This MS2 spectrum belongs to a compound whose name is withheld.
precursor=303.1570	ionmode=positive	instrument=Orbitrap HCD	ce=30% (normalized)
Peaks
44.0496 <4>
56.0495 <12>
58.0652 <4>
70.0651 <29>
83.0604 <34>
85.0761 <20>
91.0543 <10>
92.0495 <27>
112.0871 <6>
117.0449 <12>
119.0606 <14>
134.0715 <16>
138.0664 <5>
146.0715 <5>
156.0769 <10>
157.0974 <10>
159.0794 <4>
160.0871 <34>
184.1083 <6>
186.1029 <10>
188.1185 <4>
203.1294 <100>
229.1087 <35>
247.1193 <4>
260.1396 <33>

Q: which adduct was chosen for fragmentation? [M+H]+. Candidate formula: C14H18N6O2. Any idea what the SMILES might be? CCOC(=O)N1CCN(c2nnnn2-c2ccccc2)CC1. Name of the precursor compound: ethyl 4-(1-phenyl-1H-tetraazol-5-yl)-1-piperazinecarboxylate.
